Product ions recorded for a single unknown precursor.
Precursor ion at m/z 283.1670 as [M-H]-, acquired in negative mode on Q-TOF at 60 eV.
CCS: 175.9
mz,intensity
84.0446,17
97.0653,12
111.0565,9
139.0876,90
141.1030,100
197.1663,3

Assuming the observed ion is [M-H]-, M is 283.1670 + 1.0073 = 284.1743 Da.
Formula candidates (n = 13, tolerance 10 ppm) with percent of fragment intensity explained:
C15H20N6 -2.4 ppm, 96%
C14H24N2O4 +2.4 ppm, 100%
C8H25N6O3P +6.0 ppm, 57%
C12H21FN6O -6.4 ppm, 100%
Parsimony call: C14H24N2O4 (+2.4 ppm, RDBE 4) beats C12H21FN6O, which covers the fragments equally but needs more heteroatom kinds.
Sub-formulas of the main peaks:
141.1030 C7H13N2O-, loss of C7H10O3
139.0876 C7H11N2O-, loss of C7H12O3
111.0565 C5H7N2O-, loss of C9H16O3
97.0653 C6H9O-, loss of C8H14N2O3
84.0446 C4H6NO-, loss of C10H17NO3
Substructures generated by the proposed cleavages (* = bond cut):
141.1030 *N1CCCC(NC(C)=O)C1
139.0876 *N1CCCC(NC(C)=O)C1
Conclusion: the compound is CC(=O)NC1CCCN(C(=O)CC(C)(C)CC(=O)O)C1, formula C14H24N2O4.
